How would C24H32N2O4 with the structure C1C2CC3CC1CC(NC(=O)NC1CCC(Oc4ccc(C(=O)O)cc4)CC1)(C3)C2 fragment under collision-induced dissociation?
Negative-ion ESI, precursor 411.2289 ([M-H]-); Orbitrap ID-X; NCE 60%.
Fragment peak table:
tall (over 30%) at m/z 93.0342 [C6H5O-].
medium (5 to 30%) at m/z 137.0240 [C7H5O3-].
short (up to 5%) at m/z 92.0264 [C6H4O-].
